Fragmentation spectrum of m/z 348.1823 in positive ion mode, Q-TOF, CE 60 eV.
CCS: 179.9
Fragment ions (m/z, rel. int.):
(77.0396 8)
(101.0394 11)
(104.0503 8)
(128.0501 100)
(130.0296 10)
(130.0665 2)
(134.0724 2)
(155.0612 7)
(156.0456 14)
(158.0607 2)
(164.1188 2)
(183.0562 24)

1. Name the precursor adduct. [M+H]+
2. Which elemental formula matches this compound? C20H21N5O
3. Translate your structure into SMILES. Cc1cc(C2CCCN(C(=O)c3cncnc3-c3ccccc3)C2)[nH]n1
